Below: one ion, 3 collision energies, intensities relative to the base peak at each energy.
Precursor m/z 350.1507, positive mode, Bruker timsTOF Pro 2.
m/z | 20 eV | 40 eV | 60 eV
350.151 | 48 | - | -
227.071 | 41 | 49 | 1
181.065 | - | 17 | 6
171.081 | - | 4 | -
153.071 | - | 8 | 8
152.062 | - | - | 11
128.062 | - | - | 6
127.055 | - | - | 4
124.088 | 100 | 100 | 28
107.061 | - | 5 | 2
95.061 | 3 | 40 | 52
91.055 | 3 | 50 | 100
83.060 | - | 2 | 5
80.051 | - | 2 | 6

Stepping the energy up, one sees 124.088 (C6H10N3+) lose its lead to 91.055 (C7H7+).
{"adduct": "[M+H]+", "fragments": "227.071 C14H11O3+; 181.065 C13H9O+; 152.062 C12H8+; 124.088 C6H10N3+; 95.061 C5H7N2+; 91.055 C7H7+", "formula": "C20H19N3O3", "smiles": "O=C(c1cc(OCc2ccccc2)ccc1O)N1CCc2[nH]ncc2C1"}
